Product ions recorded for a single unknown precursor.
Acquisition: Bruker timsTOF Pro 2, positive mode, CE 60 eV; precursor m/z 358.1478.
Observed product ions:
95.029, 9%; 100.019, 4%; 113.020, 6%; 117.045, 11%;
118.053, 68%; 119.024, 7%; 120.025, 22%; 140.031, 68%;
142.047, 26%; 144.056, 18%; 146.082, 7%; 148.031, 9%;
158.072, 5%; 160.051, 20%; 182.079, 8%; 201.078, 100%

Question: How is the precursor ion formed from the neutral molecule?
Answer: [M+H]+
Question: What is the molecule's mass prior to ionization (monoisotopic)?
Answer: 357.1401
Question: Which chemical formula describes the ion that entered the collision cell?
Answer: C18H18F2N5O+
Question: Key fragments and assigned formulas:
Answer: 201.078 C10H9N4O+, 160.051 C8H6N3O+, 144.056 C8H6N3+, 142.047 C7H6F2N+, 140.031 C7H4F2N+, 120.025 C7H3FN+, 117.045 C7H5N2+, 95.029 C6H4F+
Question: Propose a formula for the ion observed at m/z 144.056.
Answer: C8H6N3+
Question: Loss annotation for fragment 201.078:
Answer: C8H9F2N
Question: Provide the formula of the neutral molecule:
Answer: C18H17F2N5O
Question: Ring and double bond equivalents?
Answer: 12
Question: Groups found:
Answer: aniline nitrogen; benzene ring; pyridine; pyrrolidine; aryl fluoride
Question: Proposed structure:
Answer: c1cnc(NC2CCN(c3c(F)cccc3F)C2)c(-c2nc(C)no2)c1
Question: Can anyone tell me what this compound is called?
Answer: N-[1-(2,6-difluorophenyl)pyrrolidin-3-yl]-3-(3-methyl-1,2,4-oxadiazol-5-yl)pyridin-2-amine
